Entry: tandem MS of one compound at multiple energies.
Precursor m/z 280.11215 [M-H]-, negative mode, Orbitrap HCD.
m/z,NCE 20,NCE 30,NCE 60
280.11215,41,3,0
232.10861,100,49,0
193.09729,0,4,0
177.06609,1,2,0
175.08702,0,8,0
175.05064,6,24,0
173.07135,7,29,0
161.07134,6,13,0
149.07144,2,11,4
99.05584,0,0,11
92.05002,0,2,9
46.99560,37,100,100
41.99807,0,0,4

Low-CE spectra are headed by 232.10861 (C12H14N3O2-); high-CE spectra are headed by 46.99560 (CH3S-).
FORMULA: C13H19N3O2S
SMILES: O=C(NC)c1cccc(NC(=O)C(N)CCSC)c1
